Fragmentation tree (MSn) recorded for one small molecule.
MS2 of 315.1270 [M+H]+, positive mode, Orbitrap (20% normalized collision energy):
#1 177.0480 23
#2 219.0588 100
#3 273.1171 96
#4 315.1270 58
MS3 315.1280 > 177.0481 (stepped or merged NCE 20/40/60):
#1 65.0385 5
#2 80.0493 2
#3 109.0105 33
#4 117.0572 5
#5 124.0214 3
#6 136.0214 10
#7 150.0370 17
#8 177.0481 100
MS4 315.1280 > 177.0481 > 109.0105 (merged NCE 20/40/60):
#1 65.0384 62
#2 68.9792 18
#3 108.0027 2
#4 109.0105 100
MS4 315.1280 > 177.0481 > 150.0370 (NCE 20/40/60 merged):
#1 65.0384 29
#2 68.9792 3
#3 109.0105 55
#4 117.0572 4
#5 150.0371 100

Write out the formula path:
C16H19N4OS+ -(C7H10N2O)-> C9H9N2S+ -(CHN)-> C8H8NS+
FORMULA: C16H18N4OS
SMILES: CC(=O)N(CCn1nc(C)cc1C)c1nc2ccccc2s1
